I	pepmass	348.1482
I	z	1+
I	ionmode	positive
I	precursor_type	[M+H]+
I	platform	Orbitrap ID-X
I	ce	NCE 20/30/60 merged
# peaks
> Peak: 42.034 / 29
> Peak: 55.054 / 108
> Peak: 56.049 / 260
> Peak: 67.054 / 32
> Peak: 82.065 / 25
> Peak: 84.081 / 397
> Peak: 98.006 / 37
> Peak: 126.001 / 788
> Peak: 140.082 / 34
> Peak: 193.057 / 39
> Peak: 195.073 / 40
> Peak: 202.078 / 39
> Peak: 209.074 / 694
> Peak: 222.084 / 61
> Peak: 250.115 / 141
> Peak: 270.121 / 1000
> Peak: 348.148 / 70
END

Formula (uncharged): C16H21N5O2S
Give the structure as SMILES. Cc1ncsc1C(=O)N1CCCC(Oc2nccnc2N(C)C)C1
